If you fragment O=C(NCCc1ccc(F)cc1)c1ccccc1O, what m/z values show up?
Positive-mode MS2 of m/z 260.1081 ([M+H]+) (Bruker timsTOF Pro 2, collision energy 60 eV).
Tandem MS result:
strong (>30%): 77.039 103.055
medium (5-30%): 121.029 93.034 101.039 102.047 95.029 97.045
Collision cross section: 156.6
